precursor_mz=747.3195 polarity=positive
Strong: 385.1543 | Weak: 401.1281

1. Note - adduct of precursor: [2M+Na]+
2. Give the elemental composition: C19H23FN2O4
3. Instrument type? Bruker timsTOF Pro 2
4. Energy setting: stepped 20/40/60 eV
5. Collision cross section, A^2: 261.5
